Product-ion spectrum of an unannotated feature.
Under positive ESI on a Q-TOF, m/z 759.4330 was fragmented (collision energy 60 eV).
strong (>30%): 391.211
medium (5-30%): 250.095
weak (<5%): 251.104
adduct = [2M+Na]+
neutral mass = 368.2212
formula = C21H28N4O2
groups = urea; benzene ring; pyrrolidine; imidazole
smiles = O=C(NCCc1nccn1Cc1ccccc1)N1CCC2(CCCOC2)C1
